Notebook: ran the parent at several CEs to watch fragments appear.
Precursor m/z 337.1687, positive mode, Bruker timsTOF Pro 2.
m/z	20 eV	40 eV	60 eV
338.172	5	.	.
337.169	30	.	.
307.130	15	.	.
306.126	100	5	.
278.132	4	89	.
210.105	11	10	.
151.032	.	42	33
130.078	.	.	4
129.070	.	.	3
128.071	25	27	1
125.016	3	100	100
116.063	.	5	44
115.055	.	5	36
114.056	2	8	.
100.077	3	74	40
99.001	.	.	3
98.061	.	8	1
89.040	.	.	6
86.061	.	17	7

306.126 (C17H21ClNO2+) rules the low-energy spectrum, and 125.016 (C7H6Cl+) rules the high-energy one.
Precursor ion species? [M+H]+
Label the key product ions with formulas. 306.126 C17H21ClNO2+, 278.132 C16H21ClNO+, 210.105 C12H17ClN+, 151.032 C9H8Cl+, 128.071 C6H10NO2+, 125.016 C7H6Cl+, 116.063 C9H8+, 115.055 C9H7+
Provide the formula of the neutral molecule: C18H25ClN2O2
Annotated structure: CNC(=O)CCCC(=O)N1CCCCCC1c1ccc(Cl)cc1
Common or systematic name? 5-[2-(4-chlorophenyl)azepan-1-yl]-N-methyl-5-oxopentanamide
